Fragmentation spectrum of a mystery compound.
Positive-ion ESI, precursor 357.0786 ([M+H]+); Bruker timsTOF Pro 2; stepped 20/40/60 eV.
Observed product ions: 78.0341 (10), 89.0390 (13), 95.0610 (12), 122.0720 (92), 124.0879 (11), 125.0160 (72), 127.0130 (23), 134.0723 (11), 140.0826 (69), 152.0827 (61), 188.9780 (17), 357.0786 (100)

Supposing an [M+H]+ ion, M works out to 357.0786 - 1.0073 = 356.0713 Da.
Taking C14H17ClN4O3S from the 143 candidates at 10 ppm (+0.9 ppm error, RDBE 8).
With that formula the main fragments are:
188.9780 C7H6ClO2S+, loss of C7H12N4O
152.0827 C7H10N3O+, loss of C7H8ClNO2S
140.0826 C6H10N3O+, loss of C8H8ClNO2S
122.0720 C6H8N3+, loss of C8H10ClNO3S
89.0390 C7H5+, loss of C7H13ClN4O3S
Bond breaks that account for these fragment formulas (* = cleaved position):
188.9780 *S(=O)(=O)c1c(C)cccc1Cl
152.0827 *CC1CCOC1c1ncn[nH]1
140.0826 *C1CCOC1c1ncn[nH]1
89.0390 *c1cccc(C)c1*
Note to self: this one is Cc1cccc(Cl)c1S(=O)(=O)NCC1CCOC1c1ncn[nH]1, C14H17ClN4O3S.
